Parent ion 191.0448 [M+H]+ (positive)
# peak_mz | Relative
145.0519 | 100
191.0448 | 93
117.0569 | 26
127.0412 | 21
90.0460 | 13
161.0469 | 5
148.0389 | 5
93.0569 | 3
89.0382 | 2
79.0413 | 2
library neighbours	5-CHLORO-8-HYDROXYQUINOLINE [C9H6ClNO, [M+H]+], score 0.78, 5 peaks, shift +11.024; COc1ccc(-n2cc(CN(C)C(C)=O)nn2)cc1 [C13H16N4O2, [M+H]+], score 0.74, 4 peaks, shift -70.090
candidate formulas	C7H8F2N2S (-0.5 ppm), C9H6N2O3 (-1.7 ppm), C5H10F3O2P (+2.5 ppm); 4 CHNOPSFCl formulas within 5 ppm
formula	C9H6N2O3
fragments	145.0519 C9H7NO+; 127.0412 C9H5N+; 117.0569 C8H7N+
class	Nitroquinolines and derivatives
smiles	O=[N+]([O-])c1ccc(O)c2ncccc12
name	Nitroxoline
instrument	Orbitrap ID-X
collision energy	stepped or merged NCE 20/30/60
